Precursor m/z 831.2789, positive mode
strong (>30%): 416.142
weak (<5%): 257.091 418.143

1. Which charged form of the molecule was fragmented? [2M+H]+
2. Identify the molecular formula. C21H19F2N3O4
3. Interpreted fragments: 416.142 C21H20F2N3O4+
4. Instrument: Bruker timsTOF Pro 2
5. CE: 20 eV
6. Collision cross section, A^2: 279.1
